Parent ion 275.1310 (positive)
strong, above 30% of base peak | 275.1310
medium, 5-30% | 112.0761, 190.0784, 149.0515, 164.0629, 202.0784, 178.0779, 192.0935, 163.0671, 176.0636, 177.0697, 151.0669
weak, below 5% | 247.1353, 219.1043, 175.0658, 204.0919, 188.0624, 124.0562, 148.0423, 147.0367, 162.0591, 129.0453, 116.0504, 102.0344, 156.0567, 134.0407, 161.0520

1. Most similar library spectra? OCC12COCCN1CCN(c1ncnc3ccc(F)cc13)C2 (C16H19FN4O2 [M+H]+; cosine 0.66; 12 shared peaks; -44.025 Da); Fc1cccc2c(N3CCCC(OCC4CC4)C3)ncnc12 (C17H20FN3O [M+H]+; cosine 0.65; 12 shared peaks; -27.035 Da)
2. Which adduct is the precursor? [M+H]+
3. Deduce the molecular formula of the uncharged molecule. C14H15FN4O
4. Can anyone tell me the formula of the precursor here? C14H16FN4O+
5. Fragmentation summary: 202.0784 C11H9FN3+; 192.0935 C10H11FN3+; 190.0784 C10H9FN3+; 178.0779 C9H9FN3+; 176.0636 C9H7FN3+; 164.0629 C8H7FN3+; 149.0515 C8H6FN2+; 112.0761 C6H10NO+
6. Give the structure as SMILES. C1(=O)C(C)N(c2ncnc3c(F)cccc23)CCN1C
7. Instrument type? Bruker timsTOF Pro 2
8. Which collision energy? stepped 20/40/60 eV
9. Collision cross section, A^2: 160.0
